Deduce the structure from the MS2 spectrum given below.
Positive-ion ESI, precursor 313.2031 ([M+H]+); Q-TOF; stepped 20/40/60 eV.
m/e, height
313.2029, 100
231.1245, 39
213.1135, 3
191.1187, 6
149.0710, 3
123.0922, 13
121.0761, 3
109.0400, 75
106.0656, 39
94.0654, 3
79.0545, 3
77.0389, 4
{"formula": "C18H24N4O", "smiles": "Cc1ccc(CNC(=O)c2cnn(C3CCCCC3)c2C)cn1"}
